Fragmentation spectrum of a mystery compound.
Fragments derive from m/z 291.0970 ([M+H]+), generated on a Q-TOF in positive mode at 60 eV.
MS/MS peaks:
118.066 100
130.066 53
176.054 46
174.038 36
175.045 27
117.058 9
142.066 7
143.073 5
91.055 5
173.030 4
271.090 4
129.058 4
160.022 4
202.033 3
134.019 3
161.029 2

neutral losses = FH (hydrogen fluoride) to 271.090
formula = C15H15FN2OS
smiles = c1(-c2ccncc2C)ccc(C(=O)N2CCC(F)C2)s1
